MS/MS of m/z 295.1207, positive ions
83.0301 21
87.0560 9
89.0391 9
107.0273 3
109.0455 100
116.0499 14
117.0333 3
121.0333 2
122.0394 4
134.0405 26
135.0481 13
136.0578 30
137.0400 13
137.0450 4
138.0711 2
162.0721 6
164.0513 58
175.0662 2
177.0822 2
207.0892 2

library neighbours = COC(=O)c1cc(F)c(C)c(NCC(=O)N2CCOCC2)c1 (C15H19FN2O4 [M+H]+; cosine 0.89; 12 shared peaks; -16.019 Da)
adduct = [M+H]+
formula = C13H15FN4O3
smiles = Cc1c(F)cc(C(N)=O)cc1NCC(=O)N1CCNC1=O
instrument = Bruker timsTOF Pro 2
collision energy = 60 eV
ccs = 235.7
